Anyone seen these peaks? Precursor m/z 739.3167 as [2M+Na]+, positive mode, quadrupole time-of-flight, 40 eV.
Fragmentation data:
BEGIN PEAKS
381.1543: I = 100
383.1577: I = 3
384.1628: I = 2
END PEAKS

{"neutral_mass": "358.1641", "formula": "C18H22N4O4", "precursor_ion": "C36H44N8NaO8+"}
